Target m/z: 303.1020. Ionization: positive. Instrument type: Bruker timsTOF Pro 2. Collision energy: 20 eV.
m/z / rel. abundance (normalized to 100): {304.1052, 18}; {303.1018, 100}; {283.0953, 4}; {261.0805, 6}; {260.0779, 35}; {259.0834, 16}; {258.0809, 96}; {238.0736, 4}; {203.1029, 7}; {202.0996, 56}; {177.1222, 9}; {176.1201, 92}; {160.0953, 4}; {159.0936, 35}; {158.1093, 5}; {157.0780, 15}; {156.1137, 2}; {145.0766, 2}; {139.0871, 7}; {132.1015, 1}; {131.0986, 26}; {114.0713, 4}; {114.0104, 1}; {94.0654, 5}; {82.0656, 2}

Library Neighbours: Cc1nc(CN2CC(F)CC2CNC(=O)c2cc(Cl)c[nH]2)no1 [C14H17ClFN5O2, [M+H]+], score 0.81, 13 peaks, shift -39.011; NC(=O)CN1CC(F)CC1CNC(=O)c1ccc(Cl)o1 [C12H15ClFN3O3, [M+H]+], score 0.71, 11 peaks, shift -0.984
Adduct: [M+H]+
Neutral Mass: 302.0946
Formula: C12H16ClFN4O2
Rdbe: 6
Groups: amide; tertiary amine; pyrrolidine; aryl chloride
Smiles: NC(=O)CN1CC(F)CC1CNC(=O)c1cc(Cl)c[nH]1
